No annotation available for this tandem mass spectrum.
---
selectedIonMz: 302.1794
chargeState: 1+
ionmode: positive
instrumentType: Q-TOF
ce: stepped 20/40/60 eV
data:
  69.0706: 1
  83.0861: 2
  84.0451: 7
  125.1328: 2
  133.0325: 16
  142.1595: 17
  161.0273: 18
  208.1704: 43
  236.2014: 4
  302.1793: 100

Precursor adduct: [M+H]+
Neutral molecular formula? C15H27NO3S
Can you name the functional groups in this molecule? amide
Structural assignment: C1CS(=O)(=O)CC1CC(=O)NCC1CCC(CC)CC1
